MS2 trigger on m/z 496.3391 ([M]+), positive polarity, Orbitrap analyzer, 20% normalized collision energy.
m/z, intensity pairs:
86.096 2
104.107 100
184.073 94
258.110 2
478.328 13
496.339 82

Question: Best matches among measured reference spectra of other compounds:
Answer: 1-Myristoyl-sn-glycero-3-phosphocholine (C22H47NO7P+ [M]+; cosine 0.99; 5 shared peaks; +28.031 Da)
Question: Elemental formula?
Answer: C24H51NO7P+
Question: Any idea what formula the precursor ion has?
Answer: C24H51NO7P+
Question: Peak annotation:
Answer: 478.328 C24H49NO6P+, 184.073 C5H15NO4P+, 104.107 C5H14NO+
Question: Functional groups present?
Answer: ester, alcohol, quaternary ammonium, phosphate, long alkyl chain
Question: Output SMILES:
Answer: OC(COC(=O)CCCCCCCCCCCCCCC)COP(=O)(O)OCC[N+](C)(C)C
Question: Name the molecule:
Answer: 1-Palmitoyl-sn-glycero-3-phosphocholine
